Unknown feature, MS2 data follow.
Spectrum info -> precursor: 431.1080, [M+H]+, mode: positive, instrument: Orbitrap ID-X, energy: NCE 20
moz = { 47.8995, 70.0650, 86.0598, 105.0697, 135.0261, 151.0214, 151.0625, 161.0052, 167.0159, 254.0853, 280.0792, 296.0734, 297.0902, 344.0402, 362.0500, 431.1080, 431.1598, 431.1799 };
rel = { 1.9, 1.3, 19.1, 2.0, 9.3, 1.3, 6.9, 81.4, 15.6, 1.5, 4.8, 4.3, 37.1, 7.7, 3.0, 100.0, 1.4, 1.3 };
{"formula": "C21H22N2O4S2", "smiles": "O=C(NCCc1ccc(S(=O)(=O)N2CCOCC2)cc1)c1cc2ccccc2s1"}
